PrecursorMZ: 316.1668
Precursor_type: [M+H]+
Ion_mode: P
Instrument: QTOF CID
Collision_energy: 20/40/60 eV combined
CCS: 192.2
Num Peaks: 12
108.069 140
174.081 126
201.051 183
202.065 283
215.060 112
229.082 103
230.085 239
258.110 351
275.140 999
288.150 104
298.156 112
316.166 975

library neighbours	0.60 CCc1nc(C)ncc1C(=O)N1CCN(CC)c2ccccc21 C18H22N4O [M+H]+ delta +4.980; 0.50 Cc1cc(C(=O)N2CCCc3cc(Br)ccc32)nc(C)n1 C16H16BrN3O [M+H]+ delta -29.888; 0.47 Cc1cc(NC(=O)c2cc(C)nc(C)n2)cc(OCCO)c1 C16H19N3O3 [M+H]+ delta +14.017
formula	C17H21N3O3
fragments	298.156 C17H20N3O2+; 108.069 C6H8N2+
smiles	CCOc1cc(NC(=O)c2cc(C)nc(C)n2)cc(OCC)c1
